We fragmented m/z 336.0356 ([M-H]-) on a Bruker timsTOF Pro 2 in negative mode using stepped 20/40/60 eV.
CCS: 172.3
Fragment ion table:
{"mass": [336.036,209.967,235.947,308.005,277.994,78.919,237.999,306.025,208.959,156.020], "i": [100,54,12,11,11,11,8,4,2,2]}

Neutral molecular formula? C14H16BrN3O2. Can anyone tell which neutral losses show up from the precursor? C2H4 (ethylene) to 308.005; CH2O (formaldehyde) to 306.025. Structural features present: amide; benzene ring; imidazole; aryl bromide. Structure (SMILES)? N(C(=O)C1CCOC1)c1nc2ccc(Br)cc2n1CC.
